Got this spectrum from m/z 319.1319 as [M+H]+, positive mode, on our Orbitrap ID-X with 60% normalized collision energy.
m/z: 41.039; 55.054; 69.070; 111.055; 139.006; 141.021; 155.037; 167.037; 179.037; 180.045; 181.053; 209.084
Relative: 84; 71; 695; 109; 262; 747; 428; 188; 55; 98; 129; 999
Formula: C16H19ClN4O
Smiles: Cc1ccc(OCC2CCN(c3ccncc3Cl)CC2)nn1
